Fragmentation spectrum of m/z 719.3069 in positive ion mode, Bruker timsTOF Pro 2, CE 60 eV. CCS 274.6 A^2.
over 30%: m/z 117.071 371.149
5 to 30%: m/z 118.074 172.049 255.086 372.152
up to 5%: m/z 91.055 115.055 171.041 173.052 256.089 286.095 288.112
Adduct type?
[2M+Na]+
Q: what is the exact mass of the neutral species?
348.1586
Composition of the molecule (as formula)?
C20H20N4O2
What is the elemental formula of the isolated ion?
C40H40N8NaO4+
What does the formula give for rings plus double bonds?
13
In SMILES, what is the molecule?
Cn1ccc(-c2cc(C(=O)N(C3CC3)C3CCc4ccccc43)no2)n1
